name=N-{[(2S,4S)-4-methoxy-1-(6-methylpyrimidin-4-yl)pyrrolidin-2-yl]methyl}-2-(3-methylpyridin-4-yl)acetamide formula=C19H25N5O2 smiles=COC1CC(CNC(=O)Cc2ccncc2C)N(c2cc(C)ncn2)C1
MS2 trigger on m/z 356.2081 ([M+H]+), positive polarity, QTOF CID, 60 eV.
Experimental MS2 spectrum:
#peak_mz,I(rel)
77.0393,7
79.0544,8
93.0454,16
106.0656,25
122.0717,8
134.0605,100
134.0720,64
135.0699,9
146.0720,8
160.0874,8
174.1036,39
206.1296,12
CCS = 188.0
